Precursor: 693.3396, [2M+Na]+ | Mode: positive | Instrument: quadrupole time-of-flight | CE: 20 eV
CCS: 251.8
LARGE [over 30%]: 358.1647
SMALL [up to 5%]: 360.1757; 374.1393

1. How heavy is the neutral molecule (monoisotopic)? 335.1746
2. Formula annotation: C19H21N5O
3. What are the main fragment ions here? 358.1647 C19H21N5NaO+
4. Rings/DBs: 12
